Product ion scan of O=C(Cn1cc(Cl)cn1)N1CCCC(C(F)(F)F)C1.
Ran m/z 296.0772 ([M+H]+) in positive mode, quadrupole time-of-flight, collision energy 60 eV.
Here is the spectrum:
Peak m/z   Abundance  label
--------------------------------
77.021     7          C3H3F2+
79.030     17
80.038     3
82.066     2          C5H8N+
83.030     3
87.996     35
97.046     6
103.036    10         C5H5F2+
104.031    6          C4H4F2N+
115.006    100        C4H4ClN2+
124.038    8          C4H5F3N+
152.069    15         C6H9F3N+
154.085    4          C6H11F3N+
166.084    18         C7H11F3N+
Collision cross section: 158.5
